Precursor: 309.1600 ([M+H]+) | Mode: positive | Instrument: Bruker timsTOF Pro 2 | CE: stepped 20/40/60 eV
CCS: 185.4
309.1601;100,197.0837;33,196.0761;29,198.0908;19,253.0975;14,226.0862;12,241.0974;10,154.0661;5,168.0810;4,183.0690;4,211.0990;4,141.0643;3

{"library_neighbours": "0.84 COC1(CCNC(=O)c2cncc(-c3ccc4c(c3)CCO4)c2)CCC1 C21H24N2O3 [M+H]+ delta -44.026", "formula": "C19H20N2O2", "smiles": "O=C(NCCC1CC1)c1cncc(-c2ccc3c(c2)CCO3)c1", "name": "N-(2-cyclopropylethyl)-5-(2,3-dihydro-1-benzofuran-5-yl)pyridine-3-carboxamide"}
